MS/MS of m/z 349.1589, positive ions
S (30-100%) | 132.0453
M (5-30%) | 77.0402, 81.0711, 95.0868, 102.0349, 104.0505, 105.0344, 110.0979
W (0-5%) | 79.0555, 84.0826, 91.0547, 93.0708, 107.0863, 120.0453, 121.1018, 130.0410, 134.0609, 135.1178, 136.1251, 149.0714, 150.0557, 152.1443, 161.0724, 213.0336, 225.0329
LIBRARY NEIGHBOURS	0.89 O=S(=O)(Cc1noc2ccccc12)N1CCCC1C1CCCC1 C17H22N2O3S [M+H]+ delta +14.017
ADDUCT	[M+H]+
NEUTRAL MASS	348.1508
FORMULA	C18H24N2O3S
FRAGMENTS	132.0453 C8H6NO+, 110.0979 C7H12N+, 104.0505 C7H6N+, 102.0349 C7H4N+, 95.0868 C7H11+, 93.0708 C7H9+, 81.0711 C6H9+, 77.0402 C6H5+
DIAGNOSTIC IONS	77.0402 = phenyl
SMILES	O=S(=O)(Cc1noc2ccccc12)N1CCCC1C1CCCCC1
INSTRUMENT	Bruker timsTOF Pro 2
COLLISION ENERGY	40 eV
CCS	177.9
